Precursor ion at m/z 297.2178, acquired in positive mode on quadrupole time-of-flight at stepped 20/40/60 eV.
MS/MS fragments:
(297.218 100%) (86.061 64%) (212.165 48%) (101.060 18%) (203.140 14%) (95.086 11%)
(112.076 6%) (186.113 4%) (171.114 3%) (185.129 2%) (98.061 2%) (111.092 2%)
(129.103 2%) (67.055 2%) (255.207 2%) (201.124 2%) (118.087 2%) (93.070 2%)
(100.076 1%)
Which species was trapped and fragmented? [M+H]+. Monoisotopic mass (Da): 296.2100. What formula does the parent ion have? C16H29N2O3+. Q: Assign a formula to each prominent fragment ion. 212.165 C12H22NO2+, 101.060 C5H9O2+, 86.061 C4H8NO+. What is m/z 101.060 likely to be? C5H9O2+. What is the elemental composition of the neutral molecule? C16H28N2O3. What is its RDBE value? 4. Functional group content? ester; amide; methoxy; tertiary amine; piperazine. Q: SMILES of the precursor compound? N1(CCCC(=O)OC)CCN(C(C)=O)C2(CCCCC2)C1.
